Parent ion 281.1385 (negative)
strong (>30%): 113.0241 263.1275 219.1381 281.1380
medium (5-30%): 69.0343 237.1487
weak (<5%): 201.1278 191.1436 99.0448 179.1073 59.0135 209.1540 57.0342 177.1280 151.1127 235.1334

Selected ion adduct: [M-H]-. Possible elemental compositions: C9H23N4O4P (+0.3 ppm), C8H19FN6O4 (+2.1 ppm), C9H15FN10 (-2.6 ppm), C15H22O5 (-3.4 ppm); 8 CHNOPSFCl formulas within 5 ppm. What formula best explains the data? C15H22O5. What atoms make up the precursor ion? C15H21O5-. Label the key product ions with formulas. 263.1275 C15H19O4-, 237.1487 C14H21O3-, 219.1381 C14H19O2-, 201.1278 C14H17O-, 113.0241 C5H5O3-, 69.0343 C4H5O-. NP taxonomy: Terpenoids > Sesquiterpenoids > Lactarane sesquiterpenoids. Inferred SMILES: CC1(C)CC2C(O)C3=C(CC(C)(O)C2C1)C(=O)OC3O. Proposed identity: Lactarolide a. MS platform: Orbitrap ID-X. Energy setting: NCE 20%.
